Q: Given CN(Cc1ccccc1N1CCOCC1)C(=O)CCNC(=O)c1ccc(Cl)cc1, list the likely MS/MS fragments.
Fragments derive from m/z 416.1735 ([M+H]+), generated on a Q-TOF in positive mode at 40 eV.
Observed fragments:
176.1076 / 100 | 146.0970 / 13 | 148.1126 / 11 | 138.9951 / 9 | 210.0318 / 7 | 168.0216 / 4 | 118.0658 / 3
Ion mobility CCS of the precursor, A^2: 192.0
